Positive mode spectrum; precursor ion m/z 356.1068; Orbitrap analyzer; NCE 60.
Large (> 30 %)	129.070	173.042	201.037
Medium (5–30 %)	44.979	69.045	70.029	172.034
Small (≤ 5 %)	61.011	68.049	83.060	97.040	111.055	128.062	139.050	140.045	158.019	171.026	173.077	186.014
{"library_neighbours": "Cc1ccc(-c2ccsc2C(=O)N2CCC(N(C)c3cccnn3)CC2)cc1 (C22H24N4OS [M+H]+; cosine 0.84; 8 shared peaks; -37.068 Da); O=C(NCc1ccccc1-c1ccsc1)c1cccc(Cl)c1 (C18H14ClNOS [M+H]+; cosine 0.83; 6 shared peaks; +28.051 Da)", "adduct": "[M+H]+", "formula": "C18H17N3O3S", "rdbe": "12", "groups": "amide, imide, urea, benzene ring, piperazine, thiophene", "smiles": "Cc1ccc(-c2ccsc2C(=O)N2CCN3C(=O)NC(=O)C3C2)cc1"}
